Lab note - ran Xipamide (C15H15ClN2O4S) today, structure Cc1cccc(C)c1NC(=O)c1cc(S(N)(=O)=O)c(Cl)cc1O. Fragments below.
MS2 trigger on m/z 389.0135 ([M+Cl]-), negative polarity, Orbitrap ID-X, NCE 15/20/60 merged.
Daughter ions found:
s (30-100%):
146.961 174.955 353.036
